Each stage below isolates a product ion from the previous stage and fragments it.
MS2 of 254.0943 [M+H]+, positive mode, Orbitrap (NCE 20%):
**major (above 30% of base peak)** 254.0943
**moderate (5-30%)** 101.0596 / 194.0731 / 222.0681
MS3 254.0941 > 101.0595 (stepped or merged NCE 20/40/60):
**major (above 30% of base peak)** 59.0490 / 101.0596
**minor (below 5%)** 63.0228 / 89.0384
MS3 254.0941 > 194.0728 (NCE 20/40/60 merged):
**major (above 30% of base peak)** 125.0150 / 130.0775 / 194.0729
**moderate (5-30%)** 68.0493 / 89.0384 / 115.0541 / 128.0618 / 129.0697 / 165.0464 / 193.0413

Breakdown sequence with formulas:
C13H17ClNO2+ -(C8H8ClN)-> C5H9O2+
C13H17ClNO2+ -(C2H4O2)-> C11H13ClN+
1. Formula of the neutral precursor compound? C13H16ClNO2
2. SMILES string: COC(=O)C1CCNCC1c1ccc(Cl)cc1
3. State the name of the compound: Methyl (3R,4R)-3-(4-chlorophenyl)piperidine-4-carboxylate
